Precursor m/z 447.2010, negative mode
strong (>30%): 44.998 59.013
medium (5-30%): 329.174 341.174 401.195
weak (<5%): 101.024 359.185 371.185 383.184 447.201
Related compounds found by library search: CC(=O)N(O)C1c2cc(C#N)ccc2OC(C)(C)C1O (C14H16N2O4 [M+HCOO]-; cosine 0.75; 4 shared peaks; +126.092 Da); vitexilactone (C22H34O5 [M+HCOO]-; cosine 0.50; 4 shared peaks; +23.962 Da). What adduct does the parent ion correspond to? [M+HCOO]-. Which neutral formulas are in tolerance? C16H33ClF2N4OS (-0.9 ppm), C17H31N4O5P (-1.0 ppm), C18H31ClN4O4 (-1.5 ppm), C21H32F2O3S (-3.0 ppm), C23H30O6 (-3.6 ppm); 44 CHNOPSFCl formulas within 5 ppm. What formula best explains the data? C23H30O6. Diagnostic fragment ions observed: 59.013 = acetate or sugar cross-ring ion. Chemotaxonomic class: Pregnane steroids. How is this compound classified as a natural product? Terpenoids > Steroids > Pregnane steroids. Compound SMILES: CC(=O)OCC(=O)C1(O)CCC2C3CCC4=CC(=O)C=CC4(C)C3C(O)CC21C. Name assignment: prednisolone acetate. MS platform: Orbitrap ID-X. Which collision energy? NCE 20%.
